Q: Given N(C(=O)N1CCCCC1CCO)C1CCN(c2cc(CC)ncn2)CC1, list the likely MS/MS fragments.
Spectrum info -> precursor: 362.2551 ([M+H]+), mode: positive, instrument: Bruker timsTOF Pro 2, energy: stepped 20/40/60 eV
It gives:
30-100%:
233.1406
5-30%:
136.0876, 190.1348, 362.2558
0-5%:
130.1235, 218.1172
Ion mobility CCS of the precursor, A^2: 190.0
